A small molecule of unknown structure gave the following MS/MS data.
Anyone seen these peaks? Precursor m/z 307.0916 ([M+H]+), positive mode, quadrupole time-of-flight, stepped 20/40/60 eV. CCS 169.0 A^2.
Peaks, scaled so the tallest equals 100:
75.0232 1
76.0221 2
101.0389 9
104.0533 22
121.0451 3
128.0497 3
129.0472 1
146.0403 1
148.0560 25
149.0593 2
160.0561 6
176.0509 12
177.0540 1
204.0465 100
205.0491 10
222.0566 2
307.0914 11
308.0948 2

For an [M+H]+ ion, the uncharged species has mass 307.0916 - 1.0073 = 306.0843 Da.
Note: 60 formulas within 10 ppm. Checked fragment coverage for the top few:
C7H17ClF2N6OS +0.7 ppm, 93%
C15H15FN2O2S +1.6 ppm, 98%
C12H16F2N2O3S -2.1 ppm, 87%
C7H19FN4O4S2 +3.8 ppm, 91%
C10H16ClFN6S +4.4 ppm, 88%
Taking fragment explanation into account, C15H15FN2O2S ranks highest (+1.6 ppm; RDBE 9).
My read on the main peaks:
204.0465 C11H7FNO2+, loss of C4H9NS
176.0509 C10H7FNO+, loss of C5H9NOS
160.0561 C10H7FN+, loss of C5H9NO2S
148.0560 C9H7FN+, loss of C6H9NO2S
104.0533 C4H10NS+, loss of C11H6FNO2
Putative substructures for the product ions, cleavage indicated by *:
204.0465 *C(=O)c1c[nH]c2c(C)cc(F)cc2c1=O
176.0509 *c1c[nH]c2c(C)cc(F)cc2c1=O
104.0533 *N1CCSCC1
Record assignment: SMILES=Cc1cc(F)cc2c(=O)c(C(=O)N3CCSCC3)c[nH]c12; formula=C15H15FN2O2S
Be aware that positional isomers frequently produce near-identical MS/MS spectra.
